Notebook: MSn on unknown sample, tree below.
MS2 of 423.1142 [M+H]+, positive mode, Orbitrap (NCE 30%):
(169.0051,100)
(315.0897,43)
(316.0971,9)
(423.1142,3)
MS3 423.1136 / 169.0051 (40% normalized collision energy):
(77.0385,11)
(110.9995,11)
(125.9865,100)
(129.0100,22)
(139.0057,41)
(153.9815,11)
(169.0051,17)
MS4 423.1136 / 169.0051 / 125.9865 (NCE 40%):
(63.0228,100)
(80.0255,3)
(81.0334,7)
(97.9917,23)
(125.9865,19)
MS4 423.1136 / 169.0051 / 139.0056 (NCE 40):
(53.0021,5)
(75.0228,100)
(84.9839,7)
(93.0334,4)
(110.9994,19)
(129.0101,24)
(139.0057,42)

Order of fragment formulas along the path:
C20H24ClN2O4S+, minus C12H18N2O2S gives C8H6ClO2+, minus C2H3O gives C6H3ClO+
{"formula": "C20H23ClN2O4S", "smiles": "CCCS(=O)(=O)N1CCCc2cc(NC(=O)c3cc(Cl)ccc3OC)ccc21", "name": "5-chloro-2-methoxy-N-[1-(propane-1-sulfonyl)-1,2,3,4-tetrahydroquinolin-6-yl]benzamide"}
